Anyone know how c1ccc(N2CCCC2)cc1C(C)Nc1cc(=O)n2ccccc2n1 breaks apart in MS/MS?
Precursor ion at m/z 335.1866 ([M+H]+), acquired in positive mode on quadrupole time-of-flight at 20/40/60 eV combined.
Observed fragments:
Product m/z	Rel. Int.
174.128	100.0
112.076	29.9
239.122	26.2
162.066	22.5
172.112	22.1
335.187	13.6
84.081	10.2
145.040	9.6
132.081	8.3
78.034	6.6
130.065	3.7
105.070	3.5
146.096	3.4
77.039	3.1
94.065	3.0
CCS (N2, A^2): 182.4
